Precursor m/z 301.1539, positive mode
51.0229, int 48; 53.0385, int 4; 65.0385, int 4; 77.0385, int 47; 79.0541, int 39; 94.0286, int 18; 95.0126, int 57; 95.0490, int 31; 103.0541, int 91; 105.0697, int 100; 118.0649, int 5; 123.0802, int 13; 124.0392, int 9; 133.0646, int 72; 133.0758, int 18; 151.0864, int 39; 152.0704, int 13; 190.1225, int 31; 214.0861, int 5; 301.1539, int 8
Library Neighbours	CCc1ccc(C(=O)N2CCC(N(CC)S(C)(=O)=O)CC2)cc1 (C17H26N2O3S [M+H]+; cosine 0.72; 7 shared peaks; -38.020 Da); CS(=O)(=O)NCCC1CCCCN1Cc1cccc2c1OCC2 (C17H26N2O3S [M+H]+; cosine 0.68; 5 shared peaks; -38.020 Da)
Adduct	[M+H]+
Formula	C17H20N2O3
Fragments	133.0646 C9H9O+; 105.0697 C8H9+; 103.0541 C8H7+
Diagnostic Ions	77.0385 = phenyl
Rdbe	9
Smiles	Cc1ccc(C(=O)NCCCNC(=O)c2ccco2)cc1C
Instrument	Orbitrap ID-X, MSn scans merged into one pseudo-MS2
Collision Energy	stepped or merged NCE 20/30/40/60
